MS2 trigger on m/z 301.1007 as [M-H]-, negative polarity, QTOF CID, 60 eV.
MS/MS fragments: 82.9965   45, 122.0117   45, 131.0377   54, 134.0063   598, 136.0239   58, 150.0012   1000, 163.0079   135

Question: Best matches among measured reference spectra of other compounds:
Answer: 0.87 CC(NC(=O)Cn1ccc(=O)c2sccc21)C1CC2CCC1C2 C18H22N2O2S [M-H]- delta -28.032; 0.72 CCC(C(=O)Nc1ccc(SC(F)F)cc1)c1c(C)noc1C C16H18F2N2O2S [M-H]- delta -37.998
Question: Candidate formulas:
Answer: C9H21ClFN4O2P (+1.7 ppm), C16H18N2O2S (-3.1 ppm), C14H12F2N6 (-3.9 ppm), C10H16FN6O2P (+7.7 ppm), C11H24ClO5P (+9.9 ppm); 50 CHNOPSFCl formulas within 10 ppm
Question: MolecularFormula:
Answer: C16H18N2O2S
Question: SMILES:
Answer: O=C(Cn1ccc(=O)c2sccc21)NC(C1CC1)C1CC1
Question: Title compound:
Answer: N-(dicyclopropylmethyl)-2-{7-oxo-4H,7H-thieno[3,2-b]pyridin-4-yl}acetamide
